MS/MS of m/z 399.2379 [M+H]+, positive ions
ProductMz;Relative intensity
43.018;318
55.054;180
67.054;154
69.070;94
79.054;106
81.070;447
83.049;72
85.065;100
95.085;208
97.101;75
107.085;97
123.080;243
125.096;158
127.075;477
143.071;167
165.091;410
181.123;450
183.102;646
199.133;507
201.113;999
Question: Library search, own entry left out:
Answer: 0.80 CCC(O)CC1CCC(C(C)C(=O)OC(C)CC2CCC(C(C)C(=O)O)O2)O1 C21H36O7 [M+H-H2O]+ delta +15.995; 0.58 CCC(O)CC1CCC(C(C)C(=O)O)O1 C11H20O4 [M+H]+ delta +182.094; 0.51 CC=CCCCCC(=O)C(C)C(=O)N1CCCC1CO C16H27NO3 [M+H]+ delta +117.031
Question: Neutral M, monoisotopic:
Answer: 398.2305
Question: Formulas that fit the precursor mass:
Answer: C17H30F4N4O2 (+0.3 ppm), C21H34O7 (+0.4 ppm), C12H28F2N10O3 (-1.9 ppm), C15H35FN6OS2 (+2.1 ppm); 33 CHNOPSFCl formulas within 5 ppm
Question: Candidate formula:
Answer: C21H34O7
Question: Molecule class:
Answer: Carboxylic acids and derivatives / Dicarboxylic acids and derivatives
Question: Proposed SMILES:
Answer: CCC(CC1CCC(C(C)C(=O)O)O1)OC(=O)C(C)C1CCC(CC(C)=O)O1
Question: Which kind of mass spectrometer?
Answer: Orbitrap ID-X, MSn scans merged into one pseudo-MS2
Question: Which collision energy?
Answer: stepped or merged NCE 15/20/40/60
